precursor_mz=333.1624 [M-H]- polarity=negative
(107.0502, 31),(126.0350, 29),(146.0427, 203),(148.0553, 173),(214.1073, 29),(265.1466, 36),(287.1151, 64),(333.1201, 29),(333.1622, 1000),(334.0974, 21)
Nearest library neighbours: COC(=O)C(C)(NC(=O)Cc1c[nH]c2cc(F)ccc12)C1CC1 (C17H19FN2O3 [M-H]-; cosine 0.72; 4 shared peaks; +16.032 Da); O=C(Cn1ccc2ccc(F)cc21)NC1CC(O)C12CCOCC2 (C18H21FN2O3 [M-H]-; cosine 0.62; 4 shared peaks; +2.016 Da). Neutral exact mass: 334.1693. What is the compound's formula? C18H23FN2O3. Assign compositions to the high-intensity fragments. 148.0553 C9H7FN-, 146.0427 C9H5FN-, 107.0502 C7H7O-. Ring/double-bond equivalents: 8. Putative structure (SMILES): COC1(C(C)NC(=O)Cc2c[nH]c3cc(F)ccc23)CCOCC1. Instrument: Bruker timsTOF Pro 2. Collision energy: 20/40/60 eV combined. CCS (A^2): 186.2.
